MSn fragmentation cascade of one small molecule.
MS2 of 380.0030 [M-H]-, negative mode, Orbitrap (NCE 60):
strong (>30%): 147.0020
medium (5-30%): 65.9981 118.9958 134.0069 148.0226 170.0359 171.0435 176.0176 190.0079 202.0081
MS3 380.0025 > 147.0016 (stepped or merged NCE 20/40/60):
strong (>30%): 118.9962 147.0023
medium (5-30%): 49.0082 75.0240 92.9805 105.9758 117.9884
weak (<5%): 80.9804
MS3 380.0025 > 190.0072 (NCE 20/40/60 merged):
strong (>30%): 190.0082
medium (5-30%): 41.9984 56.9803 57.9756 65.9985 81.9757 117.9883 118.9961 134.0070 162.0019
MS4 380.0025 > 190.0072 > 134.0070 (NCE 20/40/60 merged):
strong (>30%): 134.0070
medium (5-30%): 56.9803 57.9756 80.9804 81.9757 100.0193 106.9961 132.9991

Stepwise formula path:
C16H12Cl2N3O2S- -(C9H9Cl2NO2)-> C7H3N2S-
Formula: C16H13Cl2N3O2S
Smiles: O=C(NCC(O)c1cccc(Cl)c1)c1cn[nH]c1-c1ccc(Cl)s1
